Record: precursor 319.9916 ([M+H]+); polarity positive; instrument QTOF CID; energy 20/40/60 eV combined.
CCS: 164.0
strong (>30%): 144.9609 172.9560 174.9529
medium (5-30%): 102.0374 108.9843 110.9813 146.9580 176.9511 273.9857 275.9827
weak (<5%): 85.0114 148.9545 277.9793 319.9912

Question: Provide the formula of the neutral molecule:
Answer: C12H11Cl2NO3S
Question: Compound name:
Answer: 3-(2,5-dichlorobenzamido)thiolane-3-carboxylic acid
Question: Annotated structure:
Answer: O=C(NC1(C(=O)O)CCSC1)c1cc(Cl)ccc1Cl
